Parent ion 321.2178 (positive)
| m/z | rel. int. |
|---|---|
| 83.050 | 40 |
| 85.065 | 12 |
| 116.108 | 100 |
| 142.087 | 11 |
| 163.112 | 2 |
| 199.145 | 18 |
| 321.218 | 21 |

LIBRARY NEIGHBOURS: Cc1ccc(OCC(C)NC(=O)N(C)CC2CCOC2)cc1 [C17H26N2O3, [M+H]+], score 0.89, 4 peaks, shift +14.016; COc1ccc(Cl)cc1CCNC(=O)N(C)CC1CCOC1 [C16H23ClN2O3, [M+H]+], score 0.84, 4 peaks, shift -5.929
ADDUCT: [M+H]+
FORMULA: C18H28N2O3
SMILES: Cc1cccc(C)c1OCC(C)NC(=O)N(C)C1CCOCC1
INSTRUMENT: Bruker timsTOF Pro 2
COLLISION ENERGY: 20 eV
CCS: 182.3
